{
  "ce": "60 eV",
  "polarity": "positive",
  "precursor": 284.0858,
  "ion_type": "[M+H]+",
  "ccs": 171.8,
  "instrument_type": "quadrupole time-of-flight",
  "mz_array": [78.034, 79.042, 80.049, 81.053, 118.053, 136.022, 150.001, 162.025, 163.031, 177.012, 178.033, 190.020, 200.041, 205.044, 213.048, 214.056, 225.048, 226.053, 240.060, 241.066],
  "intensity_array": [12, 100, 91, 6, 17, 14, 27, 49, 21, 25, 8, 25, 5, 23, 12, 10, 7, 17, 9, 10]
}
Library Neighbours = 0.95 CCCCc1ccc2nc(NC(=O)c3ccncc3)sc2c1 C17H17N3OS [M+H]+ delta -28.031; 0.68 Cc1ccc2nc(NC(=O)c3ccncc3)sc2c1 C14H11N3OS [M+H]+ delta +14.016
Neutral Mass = 283.0779
Formula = C15H13N3OS
Precursor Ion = C15H14N3OS+
Fragments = 190.020 C9H6N2OS+; 177.012 C8H5N2OS+; 162.025 C8H6N2S+; 80.049 C5H6N+; 79.042 C5H5N+
Smiles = CCc1ccc2nc(NC(=O)c3ccncc3)sc2c1
